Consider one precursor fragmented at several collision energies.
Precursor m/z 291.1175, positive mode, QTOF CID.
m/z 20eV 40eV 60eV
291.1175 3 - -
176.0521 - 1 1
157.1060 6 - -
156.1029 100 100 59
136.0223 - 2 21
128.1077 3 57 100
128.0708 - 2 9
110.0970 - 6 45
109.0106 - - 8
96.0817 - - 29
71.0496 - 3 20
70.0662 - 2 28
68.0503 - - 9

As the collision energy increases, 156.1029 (C8H14NO2+) gives way to 128.1077 (C7H14NO+) as the dominant ion.
Question: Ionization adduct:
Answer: [M+H]+
Question: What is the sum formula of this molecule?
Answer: C15H18N2O2S
Question: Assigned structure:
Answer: CCC(C(=O)O)N1CCCC1c1nc2ccccc2s1
